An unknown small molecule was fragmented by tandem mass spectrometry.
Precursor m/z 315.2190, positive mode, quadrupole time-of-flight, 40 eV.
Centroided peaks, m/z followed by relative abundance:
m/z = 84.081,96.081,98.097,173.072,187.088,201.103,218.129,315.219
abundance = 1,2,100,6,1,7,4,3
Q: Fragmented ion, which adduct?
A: [M+H]+
Q: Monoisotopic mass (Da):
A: 314.2107
Q: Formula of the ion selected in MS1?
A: C18H27N4O+
Q: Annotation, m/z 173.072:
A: C10H9N2O+
Q: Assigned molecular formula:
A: C18H26N4O
Q: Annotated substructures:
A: secondary amine; tertiary amine; benzene ring; piperidine; pyrrolidine; imidazole
Q: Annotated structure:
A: O=c1[nH]c2ccccc2n1C1CCN(CCC2CCNC2)CC1
